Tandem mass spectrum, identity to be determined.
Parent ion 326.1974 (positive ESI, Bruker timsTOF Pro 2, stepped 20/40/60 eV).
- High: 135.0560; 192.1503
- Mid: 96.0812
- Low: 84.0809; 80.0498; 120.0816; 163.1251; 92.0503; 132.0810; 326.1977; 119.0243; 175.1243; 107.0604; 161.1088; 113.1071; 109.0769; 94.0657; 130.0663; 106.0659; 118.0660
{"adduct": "[M+H]+", "neutral_mass": "325.1903", "precursor_ion": "C18H24N5O+", "fragments": "192.1503 C11H18N3+; 135.0560 C7H7N2O+; 96.0812 C6H10N+", "formula": "C18H23N5O", "rdbe": "10", "groups": "tertiary amine; urea; pyridine; pyrrolidine", "smiles": "N(CC1CCN(C)C1c1cccnc1)C(=O)Nc1ccc(C)nc1", "name": "3-{[(2R,3S)-1-methyl-2-(pyridin-3-yl)pyrrolidin-3-yl]methyl}-1-(6-methylpyridin-3-yl)urea"}
